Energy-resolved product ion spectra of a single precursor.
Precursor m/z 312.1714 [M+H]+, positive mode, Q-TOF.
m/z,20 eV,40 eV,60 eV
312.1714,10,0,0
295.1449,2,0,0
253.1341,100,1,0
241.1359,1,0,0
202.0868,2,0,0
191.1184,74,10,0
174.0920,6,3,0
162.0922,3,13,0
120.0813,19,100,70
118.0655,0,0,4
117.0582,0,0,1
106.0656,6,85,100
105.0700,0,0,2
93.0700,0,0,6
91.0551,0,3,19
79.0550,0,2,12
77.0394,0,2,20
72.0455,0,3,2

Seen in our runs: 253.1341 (C16H17N2O+) tops the low-energy scan, 106.0656 (C7H8N+) tops the high-energy scan.
Fragments	253.1341 C16H17N2O+; 191.1184 C11H15N2O+; 162.0922 C10H12NO+; 120.0813 C8H10N+; 106.0656 C7H8N+; 91.0551 C7H7+; 79.0550 C6H7+; 77.0394 C6H5+
Formula	C18H21N3O2
Smiles	c1cccc(NC(=O)CN(CCC(N)=O)c2cccc(C)c2)c1
